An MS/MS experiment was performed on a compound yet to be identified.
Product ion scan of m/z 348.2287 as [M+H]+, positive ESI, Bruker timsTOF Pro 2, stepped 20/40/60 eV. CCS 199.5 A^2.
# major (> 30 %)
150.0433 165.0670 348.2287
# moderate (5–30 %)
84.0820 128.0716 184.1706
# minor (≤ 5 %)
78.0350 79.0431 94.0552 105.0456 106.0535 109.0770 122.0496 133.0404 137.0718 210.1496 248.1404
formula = C19H29N3O3
rdbe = 7
groups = methoxy; urea; pyridine; piperidine
name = 4-(cyclopentylmethoxy)-N-(2-methoxy-5-methylpyridin-3-yl)piperidine-1-carboxamide
smiles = COc1ncc(C)cc1NC(=O)N1CCC(OCC2CCCC2)CC1
